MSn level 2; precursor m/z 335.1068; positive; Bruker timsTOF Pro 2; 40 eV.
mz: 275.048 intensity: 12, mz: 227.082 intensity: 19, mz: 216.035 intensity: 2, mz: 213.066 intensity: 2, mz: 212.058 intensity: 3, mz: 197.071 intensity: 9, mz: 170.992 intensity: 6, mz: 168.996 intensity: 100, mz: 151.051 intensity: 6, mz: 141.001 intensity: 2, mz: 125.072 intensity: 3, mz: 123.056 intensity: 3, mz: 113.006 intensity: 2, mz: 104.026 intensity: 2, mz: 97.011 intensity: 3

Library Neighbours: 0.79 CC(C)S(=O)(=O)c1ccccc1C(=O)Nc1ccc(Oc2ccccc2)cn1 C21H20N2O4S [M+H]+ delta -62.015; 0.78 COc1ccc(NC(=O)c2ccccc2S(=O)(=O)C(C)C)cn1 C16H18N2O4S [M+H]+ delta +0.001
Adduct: [M+H]+
Formula: C16H18N2O4S
Precursor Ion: C16H19N2O4S+
Smiles: CCCS(=O)(=O)c1ccccc1C(=O)Nc1ccc(OC)nc1
